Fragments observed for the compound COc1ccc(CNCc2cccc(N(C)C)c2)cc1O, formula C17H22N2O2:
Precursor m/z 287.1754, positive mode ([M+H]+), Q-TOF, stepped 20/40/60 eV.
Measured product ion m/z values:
strong (>30%): 137.060 [C8H9O2+]
medium (5-30%): 94.042 [C6H6O+] 122.037 [C7H6O2+]
weak (<5%): 134.097 [C9H12N+] 270.150 [C17H20NO2+]
